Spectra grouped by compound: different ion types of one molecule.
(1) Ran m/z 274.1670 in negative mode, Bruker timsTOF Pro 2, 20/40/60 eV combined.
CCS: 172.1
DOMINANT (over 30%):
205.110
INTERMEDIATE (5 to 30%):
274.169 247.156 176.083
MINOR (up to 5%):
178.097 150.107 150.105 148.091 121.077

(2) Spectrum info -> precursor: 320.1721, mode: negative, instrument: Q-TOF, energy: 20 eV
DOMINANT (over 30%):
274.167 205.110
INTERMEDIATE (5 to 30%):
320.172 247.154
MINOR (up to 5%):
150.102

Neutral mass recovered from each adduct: 275.1743 from 274.1670 as [M-H]-; 275.1739 from 320.1721 as [M+HCOO]-.
{"formula": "C14H21N5O", "fragments": "from the [M+HCOO]- precursor, 274.167 C14H20N5O-, 247.154 C13H19N4O-, 205.110 C10H13N4O-", "smiles": "CC(C)(C#N)CNC(=O)NCC1CCc2nccn2C1"}
